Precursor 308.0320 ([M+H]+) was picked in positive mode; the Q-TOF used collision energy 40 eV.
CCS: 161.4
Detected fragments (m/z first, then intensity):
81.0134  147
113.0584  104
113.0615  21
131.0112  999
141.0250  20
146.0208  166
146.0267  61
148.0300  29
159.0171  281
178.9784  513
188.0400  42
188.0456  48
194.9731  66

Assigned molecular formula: C10H8F3N3O3S. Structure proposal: CCc1nc(NS(=O)(=O)c2cc(F)c(F)c(F)c2)no1.
